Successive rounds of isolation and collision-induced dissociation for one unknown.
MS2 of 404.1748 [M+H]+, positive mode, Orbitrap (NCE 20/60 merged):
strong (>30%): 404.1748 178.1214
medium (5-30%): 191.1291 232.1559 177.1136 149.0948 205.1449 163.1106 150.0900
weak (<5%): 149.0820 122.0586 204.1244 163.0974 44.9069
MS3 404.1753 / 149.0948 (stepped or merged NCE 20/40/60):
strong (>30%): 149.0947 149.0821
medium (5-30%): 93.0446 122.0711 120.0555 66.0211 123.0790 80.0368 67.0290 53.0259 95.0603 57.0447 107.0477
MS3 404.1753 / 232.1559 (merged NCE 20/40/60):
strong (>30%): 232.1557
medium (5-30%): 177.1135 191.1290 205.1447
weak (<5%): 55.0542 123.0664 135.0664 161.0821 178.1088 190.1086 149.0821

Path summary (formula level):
C19H26N5O3S+, minus C11H15N2O3S gives C8H11N3+
C19H26N5O3S+, minus C7H8O3S gives C12H18N5+
Question: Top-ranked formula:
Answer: C19H25N5O3S
Question: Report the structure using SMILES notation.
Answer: CCC1CN2C=NC(N3CCN(S(=O)(=O)c4cccc(OC)c4)CC3)=CC2=N1
Question: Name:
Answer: 1-{2-ETHYL-2H,3H-IMIDAZO[1,2-C]PYRIMIDIN-7-YL}-4-(3-METHOXYBENZENESULFONYL)PIPERAZINE
